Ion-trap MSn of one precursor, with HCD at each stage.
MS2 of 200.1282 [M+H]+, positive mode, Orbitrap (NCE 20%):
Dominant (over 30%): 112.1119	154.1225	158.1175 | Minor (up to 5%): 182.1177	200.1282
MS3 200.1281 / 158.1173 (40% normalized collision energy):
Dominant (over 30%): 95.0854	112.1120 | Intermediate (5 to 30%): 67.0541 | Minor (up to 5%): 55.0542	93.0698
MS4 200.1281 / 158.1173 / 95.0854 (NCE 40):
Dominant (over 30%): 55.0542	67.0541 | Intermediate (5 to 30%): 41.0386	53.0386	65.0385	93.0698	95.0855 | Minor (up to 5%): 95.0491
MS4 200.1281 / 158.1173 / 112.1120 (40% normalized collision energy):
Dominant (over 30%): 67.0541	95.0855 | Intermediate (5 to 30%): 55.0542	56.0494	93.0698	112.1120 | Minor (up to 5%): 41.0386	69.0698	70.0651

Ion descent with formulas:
C10H18NO3+, minus C2H2O gives C8H16NO2+, minus CH5NO2 gives C7H11+
C10H18NO3+, minus C2H2O gives C8H16NO2+, minus CH2O2 gives C7H14N+
State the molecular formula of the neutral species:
C10H17NO3
Any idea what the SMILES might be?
CC(=O)NC1(C(=O)O)CCC(C)CC1
